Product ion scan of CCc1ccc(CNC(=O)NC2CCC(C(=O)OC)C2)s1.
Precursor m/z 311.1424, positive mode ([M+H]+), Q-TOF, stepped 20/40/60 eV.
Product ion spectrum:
+++ (30-100%): [125.043 [C7H9S+] / 138.056 [C7H8NO2+] / 170.082 [C8H12NO3+]]
++ (5-30%): [91.055 / 97.011 [C5H5S+] / 110.019 [C6H6S+] / 112.076 [C6H10NO+] / 144.102 [C7H14NO2+]]
